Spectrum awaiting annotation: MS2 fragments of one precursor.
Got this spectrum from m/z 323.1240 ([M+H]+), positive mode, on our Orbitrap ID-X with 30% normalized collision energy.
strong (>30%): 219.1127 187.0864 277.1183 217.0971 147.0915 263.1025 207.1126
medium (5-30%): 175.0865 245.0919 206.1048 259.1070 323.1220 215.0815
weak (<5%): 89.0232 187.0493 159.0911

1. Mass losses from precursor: CH2O2 (formic acid (or H2O + CO)) to 277.1183
2. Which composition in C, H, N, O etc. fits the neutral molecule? C15H18N2O6
3. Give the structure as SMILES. C(=O)(OC)N1CCCc2cc(NC(=O)COCC(=O)O)ccc21
